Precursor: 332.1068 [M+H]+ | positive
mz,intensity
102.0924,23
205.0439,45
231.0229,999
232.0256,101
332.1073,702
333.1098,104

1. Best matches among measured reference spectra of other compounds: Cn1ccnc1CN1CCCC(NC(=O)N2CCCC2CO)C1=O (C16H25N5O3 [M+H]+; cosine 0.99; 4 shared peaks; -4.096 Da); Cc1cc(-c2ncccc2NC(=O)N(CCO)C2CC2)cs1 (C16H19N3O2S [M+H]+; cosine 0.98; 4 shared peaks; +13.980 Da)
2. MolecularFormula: C16H17N3O3S
3. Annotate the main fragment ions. 231.0229 C11H7N2O2S+; 205.0439 C10H9N2OS+
4. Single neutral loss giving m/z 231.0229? C5H11NO
5. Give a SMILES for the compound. n1ccc(C(=O)Nc2ccsc2C(=O)NC2CCCOC2)cc1
6. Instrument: Bruker timsTOF Pro 2
7. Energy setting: 20 eV
8. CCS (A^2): 188.4
